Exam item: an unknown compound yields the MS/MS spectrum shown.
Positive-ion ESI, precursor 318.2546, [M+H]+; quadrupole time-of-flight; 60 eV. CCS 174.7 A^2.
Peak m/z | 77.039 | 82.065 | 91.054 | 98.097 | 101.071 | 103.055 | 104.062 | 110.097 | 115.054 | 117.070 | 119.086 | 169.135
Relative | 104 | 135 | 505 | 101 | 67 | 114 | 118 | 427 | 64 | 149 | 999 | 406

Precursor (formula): C19H32N3O+
The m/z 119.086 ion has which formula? C9H11+
Anyone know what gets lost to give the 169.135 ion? C10H15N
Neutral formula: C19H31N3O
Which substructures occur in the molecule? amide; tertiary amine; benzene ring; piperidine
Structure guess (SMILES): CNC(=O)CN1CCC(CN(C)Cc2ccc(C)cc2C)CC1
